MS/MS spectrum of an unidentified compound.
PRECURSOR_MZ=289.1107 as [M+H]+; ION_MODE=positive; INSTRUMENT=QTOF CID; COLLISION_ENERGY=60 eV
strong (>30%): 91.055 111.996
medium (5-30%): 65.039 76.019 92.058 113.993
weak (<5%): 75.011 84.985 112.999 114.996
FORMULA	C16H17ClN2O
NAME	4-chloro-N-(4-phenylbutan-2-yl)pyridine-2-carboxamide
SMILES	CC(CCc1ccccc1)NC(=O)c1cc(Cl)ccn1
